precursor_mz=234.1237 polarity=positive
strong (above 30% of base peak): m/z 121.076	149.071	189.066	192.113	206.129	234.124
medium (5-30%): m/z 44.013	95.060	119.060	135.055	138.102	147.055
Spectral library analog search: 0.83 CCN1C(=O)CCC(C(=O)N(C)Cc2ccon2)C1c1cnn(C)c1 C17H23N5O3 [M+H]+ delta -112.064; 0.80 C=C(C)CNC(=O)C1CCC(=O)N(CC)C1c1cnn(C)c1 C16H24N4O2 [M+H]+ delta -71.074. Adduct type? [M+H-H2O]+. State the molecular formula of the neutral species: C12H17N3O3. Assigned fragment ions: 206.129 C11H16N3O+, 192.113 C10H14N3O+, 189.066 C10H9N2O2+, 149.071 C8H9N2O+, 147.055 C8H7N2O+, 138.102 C7H12N3+, 121.076 C7H9N2+, 44.013 CH2NO+. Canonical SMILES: CCN1C(=O)CCC(C(=O)O)C1c1cnn(C)c1. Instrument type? Orbitrap ID-X. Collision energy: merged NCE 20/30/60.
